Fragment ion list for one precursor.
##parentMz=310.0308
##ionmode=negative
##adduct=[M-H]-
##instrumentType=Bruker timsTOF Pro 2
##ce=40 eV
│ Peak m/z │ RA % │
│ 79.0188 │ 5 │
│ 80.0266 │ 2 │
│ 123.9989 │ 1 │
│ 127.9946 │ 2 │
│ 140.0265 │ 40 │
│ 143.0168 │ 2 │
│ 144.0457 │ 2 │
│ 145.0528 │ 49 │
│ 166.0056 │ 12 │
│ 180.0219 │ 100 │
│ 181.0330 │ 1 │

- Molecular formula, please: C14H14ClNO3S
- What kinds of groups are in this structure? amide, benzene ring, furan, aryl chloride
- Record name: N-(5-chloro-2-methylphenyl)-2-[(2-methylfuran-3-yl)sulfinyl]acetamide
- 2D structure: Cc1ccc(Cl)cc1NC(=O)CS(=O)c1ccoc1C
